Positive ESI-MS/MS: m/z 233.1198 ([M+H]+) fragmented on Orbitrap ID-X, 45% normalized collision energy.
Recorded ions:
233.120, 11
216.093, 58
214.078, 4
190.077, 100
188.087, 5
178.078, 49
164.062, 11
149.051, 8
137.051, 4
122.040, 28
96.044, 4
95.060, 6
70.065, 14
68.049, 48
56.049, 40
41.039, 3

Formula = C12H13FN4
Smiles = NC1CCc2nnc(-c3ccccc3F)n2C1
